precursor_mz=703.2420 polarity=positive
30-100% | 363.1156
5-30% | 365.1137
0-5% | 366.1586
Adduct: [2M+Na]+
Formula: C16H21FN2O3S
Instrument: Bruker timsTOF Pro 2
Collision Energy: 40 eV
Ccs: 246.1
